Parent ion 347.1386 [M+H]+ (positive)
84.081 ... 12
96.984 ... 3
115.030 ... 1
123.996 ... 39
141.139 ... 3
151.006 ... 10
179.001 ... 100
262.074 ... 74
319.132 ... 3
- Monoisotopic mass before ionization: 346.1309
- Possible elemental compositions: C16H19ClN6O (+1.3 ppm), C11H24F2N4O2S2 (+1.3 ppm), C14H26F3O2PS (-8.7 ppm); 78 CHNOPSFCl formulas within 10 ppm
- Molecular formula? C16H19ClN6O
- Inferred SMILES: O=C(c1ccc(-n2cnnn2)cc1Cl)N(CC1CCCN1)C1CC1
- Instrument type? Bruker timsTOF Pro 2
- CE: stepped 20/40/60 eV
- Collision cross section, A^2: 185.8
